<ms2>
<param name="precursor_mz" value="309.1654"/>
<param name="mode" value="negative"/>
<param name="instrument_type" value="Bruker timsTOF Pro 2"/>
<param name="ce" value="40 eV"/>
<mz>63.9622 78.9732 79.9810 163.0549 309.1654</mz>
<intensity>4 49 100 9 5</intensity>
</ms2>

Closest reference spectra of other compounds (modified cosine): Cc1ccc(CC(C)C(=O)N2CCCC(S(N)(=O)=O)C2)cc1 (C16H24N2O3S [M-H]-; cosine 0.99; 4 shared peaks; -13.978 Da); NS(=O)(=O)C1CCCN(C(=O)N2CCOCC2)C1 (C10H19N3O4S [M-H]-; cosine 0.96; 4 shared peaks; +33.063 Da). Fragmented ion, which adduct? [M-H]-. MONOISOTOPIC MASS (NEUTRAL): 310.1715. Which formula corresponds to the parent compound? C16H26N2O2S. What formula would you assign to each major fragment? 163.0549 C5H11N2O2S-, 79.9810 H2NO2S-, 78.9732 HNO2S-, 63.9622 O2S-. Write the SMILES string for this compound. CC(C)Cc1ccccc1CN1CCC(S(N)(=O)=O)CC1.
